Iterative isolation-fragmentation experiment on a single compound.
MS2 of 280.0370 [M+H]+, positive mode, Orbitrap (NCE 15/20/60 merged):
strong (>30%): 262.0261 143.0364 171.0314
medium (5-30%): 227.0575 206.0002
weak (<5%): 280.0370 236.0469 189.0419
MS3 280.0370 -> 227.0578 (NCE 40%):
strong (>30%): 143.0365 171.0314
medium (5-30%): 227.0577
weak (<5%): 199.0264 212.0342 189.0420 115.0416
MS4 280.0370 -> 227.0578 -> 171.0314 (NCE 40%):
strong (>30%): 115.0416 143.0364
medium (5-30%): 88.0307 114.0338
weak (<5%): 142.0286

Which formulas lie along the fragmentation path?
C13H11ClNO4+ -(ClH2O)-> C13H9NO3+ -(C3H4O)-> C10H5NO2+
Neutral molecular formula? C13H10ClNO4. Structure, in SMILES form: O=C(O)c1c[nH]cc1-c1cc(Cl)c2c(c1)OCCO2.
